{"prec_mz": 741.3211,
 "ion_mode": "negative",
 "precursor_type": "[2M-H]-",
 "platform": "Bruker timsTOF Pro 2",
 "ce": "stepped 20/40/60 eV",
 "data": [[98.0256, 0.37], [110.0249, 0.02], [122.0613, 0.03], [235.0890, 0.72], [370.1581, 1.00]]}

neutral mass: 371.1645
formula: C20H22FN3O3
fragments: 235.0890 C12H12FN2O2-, 122.0613 C7H8NO-
smiles: O=C1CC(C(=O)NCc2c(C)cc(C)[nH]c2=O)CN1c1ccc(C)c(F)c1
